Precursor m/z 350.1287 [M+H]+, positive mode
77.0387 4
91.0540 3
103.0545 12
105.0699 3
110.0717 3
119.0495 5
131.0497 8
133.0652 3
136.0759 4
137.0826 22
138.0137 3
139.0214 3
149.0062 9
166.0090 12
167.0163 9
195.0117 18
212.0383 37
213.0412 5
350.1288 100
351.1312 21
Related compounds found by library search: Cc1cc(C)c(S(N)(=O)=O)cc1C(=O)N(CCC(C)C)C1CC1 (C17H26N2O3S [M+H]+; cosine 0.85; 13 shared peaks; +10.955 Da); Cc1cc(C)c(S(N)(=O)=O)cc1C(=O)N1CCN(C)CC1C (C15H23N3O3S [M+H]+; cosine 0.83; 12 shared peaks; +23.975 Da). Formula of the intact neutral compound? C15H19N5O3S. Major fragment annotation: 212.0383 C9H10NO3S+, 195.0117 C9H7O3S+, 149.0062 C8H5OS+, 137.0826 C6H9N4+, 103.0545 C8H7+. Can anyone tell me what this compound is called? 2,3-dimethyl-5-{3-methyl-5H,6H,7H,8H-[1,2,4]triazolo[4,3-a]pyrazine-7-carbonyl}benzene-1-sulfonamide. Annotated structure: Cc1cc(C(=O)N2CCn3c(C)nnc3C2)cc(S(N)(=O)=O)c1C. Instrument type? Bruker timsTOF Pro 2. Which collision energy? 20/40/60 eV combined. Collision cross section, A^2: 182.6.
